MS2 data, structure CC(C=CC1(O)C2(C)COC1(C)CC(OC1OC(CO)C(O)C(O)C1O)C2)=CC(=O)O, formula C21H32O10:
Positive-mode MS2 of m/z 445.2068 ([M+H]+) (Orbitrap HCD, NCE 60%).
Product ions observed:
intense (> 30 %)	69.033 85.028 93.070 95.049 105.070 111.044 119.085 123.080 131.085 133.065 143.085 145.101 147.080 159.080 159.117 175.075
